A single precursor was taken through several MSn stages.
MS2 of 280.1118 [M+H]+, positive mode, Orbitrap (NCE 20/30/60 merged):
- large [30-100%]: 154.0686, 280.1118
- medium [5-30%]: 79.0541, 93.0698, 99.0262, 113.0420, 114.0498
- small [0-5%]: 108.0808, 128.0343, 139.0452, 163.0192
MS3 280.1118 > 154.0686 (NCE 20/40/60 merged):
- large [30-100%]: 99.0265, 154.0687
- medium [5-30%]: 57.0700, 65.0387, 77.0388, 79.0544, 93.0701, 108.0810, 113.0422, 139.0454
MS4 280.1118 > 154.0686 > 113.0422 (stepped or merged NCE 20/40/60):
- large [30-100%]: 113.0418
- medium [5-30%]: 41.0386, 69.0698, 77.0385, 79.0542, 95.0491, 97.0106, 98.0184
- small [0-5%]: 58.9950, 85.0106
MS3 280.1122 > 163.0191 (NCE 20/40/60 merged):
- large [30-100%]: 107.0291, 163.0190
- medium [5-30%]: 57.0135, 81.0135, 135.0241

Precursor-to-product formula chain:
C13H18N3O2S+ -(C5H6N2O2)-> C8H12NS+ -(C2H3N)-> C6H9S+
C13H18N3O2S+ -(C6H13O2)-> C7H5N3S+
{"formula": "C13H17N3O2S", "smiles": "n1c(C(C)(C)C)csc1CNC(=O)c1ncoc1C"}
